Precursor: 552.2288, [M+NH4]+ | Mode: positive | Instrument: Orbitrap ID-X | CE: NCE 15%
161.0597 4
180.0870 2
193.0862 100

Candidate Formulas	C23H34O14 (+0.2 ppm), C23H39ClF3O4PS (+0.5 ppm), C19H35N8O4PS2 (-2.0 ppm), C30H34ClF3OS (-4.0 ppm); 239 CHNOPSFCl formulas within 5 ppm
Formula	C23H34O14
Fragments	193.0862 C11H13O3+, 161.0597 C10H9O2+
Class	Organooxygen compounds / Carbohydrates and carbohydrate conjugates
Smiles	COc1cc(C=CCOC2OC(CO)C(O)C(O)C2O)cc(OC)c1OC1OC(CO)C(O)C(O)C1O
Name	Isosyringinoside
